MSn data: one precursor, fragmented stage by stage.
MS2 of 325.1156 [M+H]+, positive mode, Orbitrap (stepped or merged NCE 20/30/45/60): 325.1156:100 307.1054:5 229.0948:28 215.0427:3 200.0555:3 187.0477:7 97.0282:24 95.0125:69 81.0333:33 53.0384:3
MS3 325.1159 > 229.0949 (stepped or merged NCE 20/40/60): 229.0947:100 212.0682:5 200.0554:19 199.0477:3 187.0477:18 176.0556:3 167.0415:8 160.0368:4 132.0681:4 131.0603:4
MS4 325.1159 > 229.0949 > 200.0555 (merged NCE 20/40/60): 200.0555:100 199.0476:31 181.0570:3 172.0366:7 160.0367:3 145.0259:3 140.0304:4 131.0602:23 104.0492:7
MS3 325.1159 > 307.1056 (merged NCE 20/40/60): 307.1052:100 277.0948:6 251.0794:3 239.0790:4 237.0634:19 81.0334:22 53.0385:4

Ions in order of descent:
C16H16F3N2O2+ -(C5H4O2)-> C11H12F3N2+ -(C2H5)-> C9H7F3N2+
C16H16F3N2O2+ -(H2O)-> C16H14F3N2O+
{"formula": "C16H15F3N2O2", "smiles": "O=C(Nc1cc(C(F)(F)F)ccc1N1CCCC1)c1ccco1", "name": "N-[2-(1-pyrrolidinyl)-5-(trifluoromethyl)phenyl]-2-furamide"}
